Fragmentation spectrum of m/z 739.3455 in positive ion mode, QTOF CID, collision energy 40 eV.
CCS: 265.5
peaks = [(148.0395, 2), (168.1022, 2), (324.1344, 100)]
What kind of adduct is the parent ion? [2M+H]+
Monoisotopic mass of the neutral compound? 369.1689
Molecular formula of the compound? C20H23N3O4
Which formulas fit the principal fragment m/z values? 324.1344 C18H18N3O3+
Suggested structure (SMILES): CCOC(=O)c1c(C)[nH]c(C(=O)Nc2cccc(N3CCCC3=O)c2)c1C
